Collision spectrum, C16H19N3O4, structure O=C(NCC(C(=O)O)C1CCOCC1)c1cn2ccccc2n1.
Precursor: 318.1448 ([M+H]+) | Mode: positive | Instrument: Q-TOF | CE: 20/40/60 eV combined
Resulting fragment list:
90.0344	90	C6H4N+
95.0496	275	C6H7O+
95.0861	23	C7H11+
97.0653	24	C6H9O+
117.0451	228	C7H5N2+
139.0757	136	C8H11O2+
145.0401	999	C8H5N2O+
162.0666	21	C8H8N3O+
163.0515	38
174.0665	243	C9H8N3O+
300.1346	346	C16H18N3O3+
318.1451	287	C16H20N3O4+
CCS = 179.8
